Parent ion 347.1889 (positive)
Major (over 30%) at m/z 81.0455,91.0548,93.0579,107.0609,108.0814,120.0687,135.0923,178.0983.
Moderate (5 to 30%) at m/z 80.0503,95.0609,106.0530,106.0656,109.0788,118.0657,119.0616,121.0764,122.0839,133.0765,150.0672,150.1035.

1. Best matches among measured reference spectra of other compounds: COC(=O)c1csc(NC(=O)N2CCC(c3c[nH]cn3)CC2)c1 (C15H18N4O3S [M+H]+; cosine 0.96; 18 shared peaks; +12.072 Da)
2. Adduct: [M+H]+
3. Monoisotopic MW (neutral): 346.1805
4. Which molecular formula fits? C18H23FN4O2
5. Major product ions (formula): 121.0764 C7H9N2+; 120.0687 C7H8N2+; 107.0609 C6H7N2+; 106.0530 C6H6N2+; 95.0609 C5H7N2+
6. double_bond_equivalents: 9
7. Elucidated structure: COC(CNC(=O)N1CCC(c2c[nH]cn2)CC1)c1ccc(F)cc1
8. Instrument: Bruker timsTOF Pro 2
9. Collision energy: 60 eV
10. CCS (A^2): 173.8
